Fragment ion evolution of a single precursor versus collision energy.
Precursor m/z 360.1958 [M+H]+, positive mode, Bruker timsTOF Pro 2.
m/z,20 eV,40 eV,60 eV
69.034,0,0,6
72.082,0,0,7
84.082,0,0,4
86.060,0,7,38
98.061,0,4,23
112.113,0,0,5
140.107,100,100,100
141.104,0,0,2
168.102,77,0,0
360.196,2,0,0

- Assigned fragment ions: 168.102 C9H14NO2+; 140.107 C8H14NO+; 98.061 C5H8NO+; 86.060 C4H8NO+
- What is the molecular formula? C16H29N3O4S
- Identify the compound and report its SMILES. CC(C)C(C(=O)N(C)C1CCN(S(C)(=O)=O)CC1)N1CCCC1=O
- Assigned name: N-(1-methanesulfonylpiperidin-4-yl)-N,3-dimethyl-2-(2-oxopyrrolidin-1-yl)butanamide
